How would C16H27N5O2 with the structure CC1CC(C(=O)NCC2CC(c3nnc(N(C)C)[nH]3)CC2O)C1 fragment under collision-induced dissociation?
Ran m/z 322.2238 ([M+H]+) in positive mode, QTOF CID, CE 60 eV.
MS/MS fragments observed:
High (>30%) | 175.0985 [C9H11N4+], 163.0985 [C8H11N4+], 191.1299 [C10H15N4+]
Mid (5-30%) | 161.0827 [C8H9N4+], 179.1302 [C9H15N4+], 125.0829 [C5H9N4+], 77.0389 [C6H5+], 147.0800 [C10H11O+]
CCS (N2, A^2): 179.0
